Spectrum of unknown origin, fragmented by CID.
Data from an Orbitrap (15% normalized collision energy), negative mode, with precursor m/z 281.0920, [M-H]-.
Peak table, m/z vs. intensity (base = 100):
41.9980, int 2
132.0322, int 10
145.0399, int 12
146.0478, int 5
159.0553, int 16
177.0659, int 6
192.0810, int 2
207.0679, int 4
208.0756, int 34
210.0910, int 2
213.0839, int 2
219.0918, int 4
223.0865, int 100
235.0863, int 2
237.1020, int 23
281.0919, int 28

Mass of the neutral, [M-H]- basis: 281.0920 + 1.0073 = 282.0993 Da
17 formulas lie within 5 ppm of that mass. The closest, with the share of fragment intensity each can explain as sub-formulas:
C10H15N6O2P -0.5 ppm, 85%
C11H15ClN6O -1.1 ppm, 82%
C9H11FN8O2 +1.3 ppm, 86%
C16H14N2O3 -4.1 ppm, 99%
C7H16FN6O3P -4.5 ppm, 99%
Candidate C16H14N2O3 preferred (-4.1 ppm, RDBE 11); candidates such as C7H16FN6O3P achieve the same coverage only with more heteroatom kinds.
Fragment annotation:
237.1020 C15H13N2O-, loss of carbon dioxide (CO2)
223.0865 C14H11N2O-, loss of C2H2O2
208.0756 C14H10NO-, loss of C2H3NO2
177.0659 C9H9N2O2-, loss of C7H4O
159.0553 C9H7N2O-, loss of C7H6O2
145.0399 C8H5N2O-, loss of C8H8O2
132.0322 C7H4N2O-, loss of C9H9O2
Matched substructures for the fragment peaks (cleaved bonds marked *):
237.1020 *COc1nn(Cc2ccccc2)c2ccccc12
223.0865 *Oc1nn(Cc2ccccc2)c2ccccc12
177.0659 *C(=O)COc1nn(*)c2ccccc12
159.0553 *COc1nn(C*)c2ccccc12
Result: bendazac | C16H14N2O3 | O=C(O)COc1nn(Cc2ccccc2)c2ccccc12
So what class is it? Organoheterocyclic compounds > Benzopyrazoles > Indazoles
